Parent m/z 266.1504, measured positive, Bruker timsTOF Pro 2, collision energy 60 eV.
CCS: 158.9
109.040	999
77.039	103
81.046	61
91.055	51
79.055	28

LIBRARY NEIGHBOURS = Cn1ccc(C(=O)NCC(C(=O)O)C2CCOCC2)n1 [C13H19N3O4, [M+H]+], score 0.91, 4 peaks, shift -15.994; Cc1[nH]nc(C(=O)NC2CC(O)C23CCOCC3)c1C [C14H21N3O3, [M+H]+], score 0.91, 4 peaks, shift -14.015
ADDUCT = [M+H]+
NEUTRAL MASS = 265.1426
FORMULA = C13H19N3O3
FRAGMENTS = 109.040 C5H5N2O+, 91.055 C7H7+, 81.046 C4H5N2+, 77.039 C6H5+
SMILES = Cc1c[nH]nc1C(=O)NC1CC(O)C12CCOCC2
